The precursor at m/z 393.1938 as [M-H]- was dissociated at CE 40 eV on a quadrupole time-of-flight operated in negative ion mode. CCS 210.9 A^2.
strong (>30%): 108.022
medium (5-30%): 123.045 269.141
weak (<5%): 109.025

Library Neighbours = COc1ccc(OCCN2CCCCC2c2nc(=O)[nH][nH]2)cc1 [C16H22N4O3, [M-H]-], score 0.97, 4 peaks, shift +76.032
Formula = C22H26N4O3
Smiles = c1(C(=O)NCCOc2ccc(OC)cc2)cc(C2CC2)nc2c1cnn2C(C)C
Name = 6-cyclopropyl-N-[2-(4-methoxyphenoxy)ethyl]-1-(propan-2-yl)-1H-pyrazolo[3,4-b]pyridine-4-carboxamide
